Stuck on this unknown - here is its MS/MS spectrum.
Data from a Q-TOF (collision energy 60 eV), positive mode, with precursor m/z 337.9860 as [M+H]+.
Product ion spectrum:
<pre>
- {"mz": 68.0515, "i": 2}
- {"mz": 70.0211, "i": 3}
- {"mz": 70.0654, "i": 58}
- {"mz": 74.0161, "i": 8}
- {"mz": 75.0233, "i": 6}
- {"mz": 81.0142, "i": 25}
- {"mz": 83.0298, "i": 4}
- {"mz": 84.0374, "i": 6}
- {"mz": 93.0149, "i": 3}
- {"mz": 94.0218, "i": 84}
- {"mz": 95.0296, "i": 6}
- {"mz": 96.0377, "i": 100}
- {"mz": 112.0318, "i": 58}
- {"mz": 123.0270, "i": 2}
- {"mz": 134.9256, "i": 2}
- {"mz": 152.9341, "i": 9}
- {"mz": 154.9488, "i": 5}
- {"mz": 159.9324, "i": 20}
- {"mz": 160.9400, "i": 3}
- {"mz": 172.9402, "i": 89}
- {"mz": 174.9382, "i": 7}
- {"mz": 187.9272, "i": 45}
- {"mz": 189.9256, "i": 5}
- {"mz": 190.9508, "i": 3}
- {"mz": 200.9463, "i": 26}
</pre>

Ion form [M+H]+; neutral M computed as 337.9860 - 1.0073 = 336.9787.
Elemental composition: C11H13BrFNO3S, +1.1 ppm, RDBE 5.
How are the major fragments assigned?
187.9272 C6H2BrFO+, loss of C5H12NO2S
172.9402 C6H3BrF+, loss of C5H11NO3S
96.0377 C6H5F+, loss of C5H9BrNO3S
94.0218 C6H3F+, loss of C5H11BrNO3S
70.0654 C4H8N+, loss of C7H6BrFO3S; pyrrolinium (proline/pyrrolidine immonium)
Compound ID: 1-(4-bromo-5-fluoro-2-methoxybenzenesulfonyl)pyrrolidine; molecular formula C11H13BrFNO3S; SMILES Fc1cc(S(=O)(=O)N2CCCC2)c(OC)cc1Br
